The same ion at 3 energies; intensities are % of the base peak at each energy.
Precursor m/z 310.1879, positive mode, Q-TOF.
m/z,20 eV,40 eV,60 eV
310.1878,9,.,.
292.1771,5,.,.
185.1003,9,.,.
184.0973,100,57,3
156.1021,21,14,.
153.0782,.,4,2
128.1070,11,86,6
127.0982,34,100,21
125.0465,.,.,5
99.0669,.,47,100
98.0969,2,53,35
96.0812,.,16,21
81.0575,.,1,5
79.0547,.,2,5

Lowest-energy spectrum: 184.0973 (C9H14NO3+) on top. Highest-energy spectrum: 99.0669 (C3H7N4+) on top.
Which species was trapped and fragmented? [M+H]+
Which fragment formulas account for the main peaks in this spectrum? 184.0973 C9H14NO3+; 156.1021 C8H14NO2+; 128.1070 C7H14NO+; 127.0982 C5H11N4+; 99.0669 C3H7N4+; 98.0969 C6H12N+; 96.0812 C6H10N+
Which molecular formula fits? C14H23N5O3
In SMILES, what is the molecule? O=C1C(OC)CCCCN1CC(=O)Nc1nc(C)nn1CC
Which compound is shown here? N-(1-ethyl-3-methyl-1H-1,2,4-triazol-5-yl)-2-(3-methoxy-2-oxoazepan-1-yl)acetamide
